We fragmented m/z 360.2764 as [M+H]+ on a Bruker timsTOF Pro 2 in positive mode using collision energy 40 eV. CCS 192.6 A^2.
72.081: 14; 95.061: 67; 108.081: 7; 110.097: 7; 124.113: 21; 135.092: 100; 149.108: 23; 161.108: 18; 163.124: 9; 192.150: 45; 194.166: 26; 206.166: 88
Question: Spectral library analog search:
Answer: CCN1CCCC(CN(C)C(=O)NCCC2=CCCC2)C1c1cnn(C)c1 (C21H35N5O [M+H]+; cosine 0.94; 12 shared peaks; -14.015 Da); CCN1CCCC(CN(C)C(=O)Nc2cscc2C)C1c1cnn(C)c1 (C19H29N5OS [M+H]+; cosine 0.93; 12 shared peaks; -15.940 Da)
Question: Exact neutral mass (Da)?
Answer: 359.2685
Question: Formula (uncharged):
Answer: C20H33N5O
Question: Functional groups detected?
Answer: tertiary amine; urea; piperidine; pyrazole
Question: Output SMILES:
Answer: CCN1CCCC(CN(C)C(=O)NC2C=CCCC2)C1c1cnn(C)c1
